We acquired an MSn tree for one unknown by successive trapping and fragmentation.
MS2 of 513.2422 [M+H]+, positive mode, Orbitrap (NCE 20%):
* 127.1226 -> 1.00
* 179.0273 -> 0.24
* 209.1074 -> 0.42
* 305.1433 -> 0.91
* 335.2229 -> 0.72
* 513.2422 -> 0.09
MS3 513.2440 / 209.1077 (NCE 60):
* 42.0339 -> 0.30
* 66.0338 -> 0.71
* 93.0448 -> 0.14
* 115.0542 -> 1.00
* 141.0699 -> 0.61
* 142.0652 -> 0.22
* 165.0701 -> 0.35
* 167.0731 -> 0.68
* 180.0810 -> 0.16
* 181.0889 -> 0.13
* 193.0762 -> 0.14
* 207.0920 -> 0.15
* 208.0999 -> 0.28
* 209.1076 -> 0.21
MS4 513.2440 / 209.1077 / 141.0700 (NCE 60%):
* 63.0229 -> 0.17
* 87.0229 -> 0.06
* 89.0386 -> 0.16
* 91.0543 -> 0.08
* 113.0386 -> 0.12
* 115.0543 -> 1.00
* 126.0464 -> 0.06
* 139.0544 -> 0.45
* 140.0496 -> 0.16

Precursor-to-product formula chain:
C29H33N6OS+, minus C15H20N4OS gives C14H13N2+, minus C3H4N2 gives C11H9+
Question: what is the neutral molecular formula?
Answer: C29H32N6OS
Question: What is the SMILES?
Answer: n1c(CC(=O)N2CCC3(CC2)CN(C2CCc4cc(-c5cc(C)ncn5)ccc42)C3)cn2cc(C)sc12
